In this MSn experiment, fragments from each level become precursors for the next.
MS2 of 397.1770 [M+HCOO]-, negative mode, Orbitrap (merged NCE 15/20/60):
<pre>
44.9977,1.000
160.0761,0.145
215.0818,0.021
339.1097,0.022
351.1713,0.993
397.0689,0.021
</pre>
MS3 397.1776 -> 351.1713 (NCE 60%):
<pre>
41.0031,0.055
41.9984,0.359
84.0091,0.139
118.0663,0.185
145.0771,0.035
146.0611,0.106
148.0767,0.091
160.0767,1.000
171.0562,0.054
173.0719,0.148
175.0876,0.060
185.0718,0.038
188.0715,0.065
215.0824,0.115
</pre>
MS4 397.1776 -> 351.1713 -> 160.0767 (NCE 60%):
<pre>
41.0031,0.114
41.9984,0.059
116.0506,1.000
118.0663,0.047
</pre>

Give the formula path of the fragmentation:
C22H25N2O5- -(CH2O2)-> C21H23N2O3- -(C11H13NO2)-> C10H10NO-
FORMULA: C21H24N2O3
SMILES: CC(=O)N1CCc2cc(C(=O)NCC(O)c3cc(C)cc(C)c3)ccc21
